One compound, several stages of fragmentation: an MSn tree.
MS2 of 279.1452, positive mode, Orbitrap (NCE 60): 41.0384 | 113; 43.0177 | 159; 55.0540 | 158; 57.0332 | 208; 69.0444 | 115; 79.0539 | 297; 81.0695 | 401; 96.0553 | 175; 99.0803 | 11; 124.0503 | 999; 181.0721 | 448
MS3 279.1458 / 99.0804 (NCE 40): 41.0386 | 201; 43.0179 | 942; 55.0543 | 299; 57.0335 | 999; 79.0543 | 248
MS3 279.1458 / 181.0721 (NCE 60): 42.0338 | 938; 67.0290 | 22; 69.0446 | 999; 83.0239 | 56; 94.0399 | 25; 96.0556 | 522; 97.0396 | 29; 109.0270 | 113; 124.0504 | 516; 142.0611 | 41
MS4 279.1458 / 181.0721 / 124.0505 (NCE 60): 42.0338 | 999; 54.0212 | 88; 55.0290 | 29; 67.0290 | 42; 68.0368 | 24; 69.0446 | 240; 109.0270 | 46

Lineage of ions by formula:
C13H19N4O3+, minus C7H8N4O2 gives C6H11O+
C13H19N4O3+, minus C6H10O gives C7H9N4O2+, minus C2H3NO gives C5H6N3O+
Question: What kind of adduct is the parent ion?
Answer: [M+H]+
Question: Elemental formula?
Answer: C13H18N4O3
Question: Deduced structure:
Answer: Cn1c(=O)c2c(ncn2CC2CCCOC2)n(C)c1=O
